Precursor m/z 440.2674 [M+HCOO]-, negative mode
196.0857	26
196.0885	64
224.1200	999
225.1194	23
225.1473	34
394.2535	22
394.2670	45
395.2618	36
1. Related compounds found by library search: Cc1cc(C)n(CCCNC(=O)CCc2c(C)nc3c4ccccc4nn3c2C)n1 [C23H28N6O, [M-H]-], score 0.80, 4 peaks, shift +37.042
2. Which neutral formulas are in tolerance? C20H42FNOS2 (0.0 ppm), C23H33N5O (+1.7 ppm), C18H33F4N5 (+5.0 ppm), C20H39F2NO2S (+5.7 ppm), C23H38FNOS (+8.6 ppm); 24 CHNOPSFCl formulas within 10 ppm
3. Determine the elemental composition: C23H33N5O
4. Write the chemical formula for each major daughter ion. 224.1200 C14H14N3-; 196.0885 C12H10N3-
5. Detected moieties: amide; tertiary amine; benzene ring; pyrazole; pyrimidine
6. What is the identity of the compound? N-{2-[bis(propan-2-yl)amino]ethyl}-3-{2,4-dimethylpyrimido[1,2-b]indazol-3-yl}propanamide
7. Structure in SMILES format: Cc1nc2c3ccccc3nn2c(C)c1CCC(=O)NCCN(C(C)C)C(C)C
8. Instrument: Bruker timsTOF Pro 2
9. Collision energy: 40 eV
10. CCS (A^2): 215.5
